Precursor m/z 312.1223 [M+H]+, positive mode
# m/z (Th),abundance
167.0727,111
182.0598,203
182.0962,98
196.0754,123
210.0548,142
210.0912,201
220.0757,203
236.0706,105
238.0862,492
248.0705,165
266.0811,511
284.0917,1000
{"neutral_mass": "311.1158", "candidate_formulas": "C6H17F4N7OS (-0.4 ppm), C13H26ClNOS2 (+1.9 ppm), C18H17NO4 (-2.4 ppm), C11H19F6NS (+2.5 ppm), C11H17N7O2S (-4.6 ppm); 23 CHNOPSFCl formulas within 5 ppm", "formula": "C18H17NO4", "neutral_losses": "C2H4 (ethylene) to 284.0917, C2H6O (ethanol) to 266.0811", "smiles": "CCOC(=O)c1cc2c(n(-c3ccccc3)c1=O)CCCC2=O", "instrument": "Orbitrap ID-X", "collision_energy": "60% (normalized)"}
